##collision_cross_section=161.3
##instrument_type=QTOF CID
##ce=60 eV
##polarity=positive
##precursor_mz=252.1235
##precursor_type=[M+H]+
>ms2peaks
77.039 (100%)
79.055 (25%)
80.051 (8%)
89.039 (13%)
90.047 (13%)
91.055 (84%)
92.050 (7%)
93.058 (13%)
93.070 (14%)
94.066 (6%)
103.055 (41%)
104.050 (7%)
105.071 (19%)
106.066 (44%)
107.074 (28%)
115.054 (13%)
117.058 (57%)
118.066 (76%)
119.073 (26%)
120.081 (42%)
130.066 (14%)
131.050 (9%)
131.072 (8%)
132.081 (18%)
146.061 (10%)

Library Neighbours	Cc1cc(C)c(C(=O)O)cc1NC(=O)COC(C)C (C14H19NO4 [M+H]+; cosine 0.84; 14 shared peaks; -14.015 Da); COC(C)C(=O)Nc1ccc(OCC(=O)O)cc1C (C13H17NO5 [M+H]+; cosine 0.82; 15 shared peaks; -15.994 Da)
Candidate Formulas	C13H17NO4 (+1.9 ppm), C10H18FNO5 (-2.7 ppm), C14H18FNS (+7.3 ppm); 9 CHNOPSFCl formulas within 10 ppm
Formula	C13H17NO4
Diagnostic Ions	77.039 = phenyl
Smiles	CCOCC(=O)Nc1cc(C(=O)O)c(C)cc1C
Name	5-(2-ethoxyacetamido)-2,4-dimethylbenzoic acid
